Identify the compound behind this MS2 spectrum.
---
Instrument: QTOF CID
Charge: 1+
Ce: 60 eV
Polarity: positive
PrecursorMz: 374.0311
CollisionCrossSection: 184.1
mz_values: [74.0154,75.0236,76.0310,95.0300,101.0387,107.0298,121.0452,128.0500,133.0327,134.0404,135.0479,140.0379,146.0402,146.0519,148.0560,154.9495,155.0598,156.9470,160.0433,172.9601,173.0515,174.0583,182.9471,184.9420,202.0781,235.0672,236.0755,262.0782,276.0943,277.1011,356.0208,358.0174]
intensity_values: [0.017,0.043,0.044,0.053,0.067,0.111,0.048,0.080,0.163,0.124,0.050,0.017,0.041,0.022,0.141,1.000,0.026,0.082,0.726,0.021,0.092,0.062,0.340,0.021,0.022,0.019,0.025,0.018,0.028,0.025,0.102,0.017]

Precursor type [M+H]+; M(neutral) = 374.0311 - 1.0073 = 373.0238 Da.
The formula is C17H13BrFN3O (+3.3 ppm, RDBE 12).
With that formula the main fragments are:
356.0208 C17H12BrFN3+, loss of water (H2O)
174.0583 C10H7FN2+, loss of C7H7BrNO
173.0515 C10H6FN2+, loss of C7H8BrNO
160.0433 C9H5FN2+, loss of C8H9BrNO
154.9495 C6H4Br+, loss of C11H10FN3O
146.0402 C9H5FN+, loss of C8H9BrN2O
95.0300 C6H4F+, loss of C11H10BrN3O
Candidate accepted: Cc1cc(NC(=O)c2cccc(Br)c2)nn1-c1cccc(F)c1, C17H13BrFN3O.
